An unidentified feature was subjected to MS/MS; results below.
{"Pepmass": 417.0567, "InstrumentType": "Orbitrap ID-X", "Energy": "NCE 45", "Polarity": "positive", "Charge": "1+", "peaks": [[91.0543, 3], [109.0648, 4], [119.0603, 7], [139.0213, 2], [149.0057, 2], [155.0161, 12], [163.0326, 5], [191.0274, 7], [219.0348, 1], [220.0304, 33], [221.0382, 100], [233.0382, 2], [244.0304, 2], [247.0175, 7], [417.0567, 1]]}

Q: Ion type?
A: [M+H]+
Q: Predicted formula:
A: C19H16N2O5S2
Q: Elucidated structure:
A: Cc1ccc(S(=O)(=O)CC(=O)Nc2nc(-c3ccc4c(c3)OCO4)cs2)cc1
